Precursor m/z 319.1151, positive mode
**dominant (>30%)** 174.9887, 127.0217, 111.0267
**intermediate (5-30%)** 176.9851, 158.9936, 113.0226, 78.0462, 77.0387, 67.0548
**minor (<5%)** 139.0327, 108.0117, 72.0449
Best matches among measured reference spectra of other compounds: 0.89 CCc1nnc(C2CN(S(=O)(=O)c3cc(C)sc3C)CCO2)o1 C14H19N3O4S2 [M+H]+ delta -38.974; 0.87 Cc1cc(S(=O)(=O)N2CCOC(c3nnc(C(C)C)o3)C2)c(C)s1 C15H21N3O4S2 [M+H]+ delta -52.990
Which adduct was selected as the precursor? [M+H]+
Which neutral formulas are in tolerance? C10H23O9P (-0.5 ppm), C13H22N2O3S2 (+2.0 ppm), C9H21F2N4O2PS (-4.0 ppm), C11H19N4O5P (-4.7 ppm), C9H22N2O8S (-5.9 ppm); 60 CHNOPSFCl formulas within 10 ppm
Suggest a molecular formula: C13H22N2O3S2
Anyone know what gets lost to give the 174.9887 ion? C7H16N2O
2D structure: Cc1cc(S(=O)(=O)NC(C(=O)N(C)C)C(C)C)c(C)s1
Instrument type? Bruker timsTOF Pro 2
Which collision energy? 40 eV
Collision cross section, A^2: 169.2
